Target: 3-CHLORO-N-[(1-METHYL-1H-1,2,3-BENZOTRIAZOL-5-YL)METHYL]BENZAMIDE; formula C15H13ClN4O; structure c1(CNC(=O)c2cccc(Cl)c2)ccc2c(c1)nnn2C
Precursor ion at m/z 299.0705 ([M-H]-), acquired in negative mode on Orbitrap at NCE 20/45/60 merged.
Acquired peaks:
low: m/z 116.0500 [C8H6N-] / 119.0608
mid: m/z 41.9980 [CNO-] / 117.0451 [C7H5N2-] / 187.0618 [C9H7N4O-]
high: m/z 299.0704 [C15H12ClN4O-]
